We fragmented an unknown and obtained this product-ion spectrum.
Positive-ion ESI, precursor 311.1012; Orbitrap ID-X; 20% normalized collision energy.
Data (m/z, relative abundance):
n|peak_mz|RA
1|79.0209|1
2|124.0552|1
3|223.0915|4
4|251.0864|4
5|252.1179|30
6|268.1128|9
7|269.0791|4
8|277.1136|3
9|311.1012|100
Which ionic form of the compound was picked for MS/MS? [M+H]+
Determine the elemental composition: C18H15FN2S
Tentative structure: Fc1ccc(C2NC(=S)NC3=C2CCc2ccccc23)cc1
